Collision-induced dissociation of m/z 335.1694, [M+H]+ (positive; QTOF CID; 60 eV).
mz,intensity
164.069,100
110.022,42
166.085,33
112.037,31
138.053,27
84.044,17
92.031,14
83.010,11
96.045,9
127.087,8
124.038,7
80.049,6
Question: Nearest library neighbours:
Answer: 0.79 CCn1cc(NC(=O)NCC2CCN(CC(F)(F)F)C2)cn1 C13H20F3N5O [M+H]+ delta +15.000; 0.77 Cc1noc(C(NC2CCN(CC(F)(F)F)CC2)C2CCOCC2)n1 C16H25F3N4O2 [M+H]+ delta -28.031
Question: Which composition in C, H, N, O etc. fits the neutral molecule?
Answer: C14H21F3N4O2
Question: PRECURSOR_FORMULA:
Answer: C14H22F3N4O2+
Question: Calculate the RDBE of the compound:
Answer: 5
Question: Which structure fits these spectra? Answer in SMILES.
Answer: Cc1cc(CN(C)C(=O)NCC2CCN(CC(F)(F)F)C2)no1
